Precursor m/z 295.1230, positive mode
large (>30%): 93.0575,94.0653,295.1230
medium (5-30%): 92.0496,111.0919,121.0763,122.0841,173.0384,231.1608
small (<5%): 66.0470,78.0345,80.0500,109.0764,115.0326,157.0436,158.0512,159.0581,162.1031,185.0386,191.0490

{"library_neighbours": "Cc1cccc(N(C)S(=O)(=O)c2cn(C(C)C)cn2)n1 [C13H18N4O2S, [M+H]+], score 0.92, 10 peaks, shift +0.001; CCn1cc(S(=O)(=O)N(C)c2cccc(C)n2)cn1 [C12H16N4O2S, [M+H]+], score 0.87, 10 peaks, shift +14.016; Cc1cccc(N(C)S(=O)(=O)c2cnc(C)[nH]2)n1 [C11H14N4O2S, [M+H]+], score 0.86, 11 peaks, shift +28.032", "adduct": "[M+H]+", "candidate_formulas": "C13H18N4O2S (+2.3 ppm), C12H23ClN2O2S (-3.9 ppm), C11H20FN2O4P (+4.3 ppm), C8H19ClN8S (+5.2 ppm), C13H15FN4O3 (+9.9 ppm); 31 CHNOPSFCl formulas within 10 ppm", "formula": "C13H18N4O2S", "smiles": "C(C)n1cc(S(=O)(=O)N(C)c2cccc(C)n2)nc1C", "instrument": "Bruker timsTOF Pro 2", "collision_energy": "20/40/60 eV combined", "ccs": "163.1"}
